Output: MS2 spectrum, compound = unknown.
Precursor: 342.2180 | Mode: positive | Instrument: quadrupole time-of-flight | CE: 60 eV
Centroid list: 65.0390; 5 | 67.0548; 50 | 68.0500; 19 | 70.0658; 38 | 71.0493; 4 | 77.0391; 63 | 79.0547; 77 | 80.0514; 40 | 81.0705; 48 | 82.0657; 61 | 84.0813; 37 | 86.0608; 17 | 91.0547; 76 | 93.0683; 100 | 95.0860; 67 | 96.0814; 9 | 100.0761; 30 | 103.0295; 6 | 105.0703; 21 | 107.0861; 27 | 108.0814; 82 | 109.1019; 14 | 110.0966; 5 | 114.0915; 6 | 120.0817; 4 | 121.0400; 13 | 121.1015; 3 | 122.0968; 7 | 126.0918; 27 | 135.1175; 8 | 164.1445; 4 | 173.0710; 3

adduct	[M+H]+
formula	C20H27N3O2
rdbe	9
groups	tertiary amine, nitrile, pyridine, pyrrolidine
smiles	N#Cc1ccc(OC2CCN(CC3CCC4(CCCCC4)O3)C2)nc1
